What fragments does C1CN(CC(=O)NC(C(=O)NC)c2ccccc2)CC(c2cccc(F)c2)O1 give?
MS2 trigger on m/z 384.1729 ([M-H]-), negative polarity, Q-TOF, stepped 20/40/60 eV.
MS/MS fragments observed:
{"mzs": [95.0311,104.0504,109.0457,137.0404,175.0873,176.0510,189.1030,203.1185,226.1032,297.1411,327.1515,384.1727],
 "intensities": [7,6,9,39,39,7,25,5,8,8,100,99],
 "ann": ["C6H4F-","C7H6N-","C7H6F-","C8H6FO-","C10H11N2O-","","C11H13N2O-","C12H15N2O-","","C18H18FN2O-","C19H20FN2O2-","C21H23FN3O3-"]}
Ion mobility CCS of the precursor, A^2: 196.6
